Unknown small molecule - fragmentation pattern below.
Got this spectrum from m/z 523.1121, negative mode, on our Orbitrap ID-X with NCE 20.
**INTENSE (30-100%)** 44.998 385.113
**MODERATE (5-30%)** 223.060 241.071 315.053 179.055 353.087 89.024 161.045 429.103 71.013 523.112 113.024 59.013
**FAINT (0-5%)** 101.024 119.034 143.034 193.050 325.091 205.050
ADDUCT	[M+HCOO]-
PRECURSOR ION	C20H27O14S-
FRAGMENTS	385.113 C17H21O10-; 223.060 C11H11O5-; 44.998 CHO2-
FORMULA	C19H26O12S
CLASS	Lipids and lipid-like molecules > Prenol lipids
GROUPS	ester; alcohol; methoxy; thioether; glycoside
NAME	Paederosidic acid methyl ester
SMILES	COC(=O)C1=COC(OC2OC(CO)C(O)C(O)C2O)C2C(COC(=O)SC)=CC(O)C12
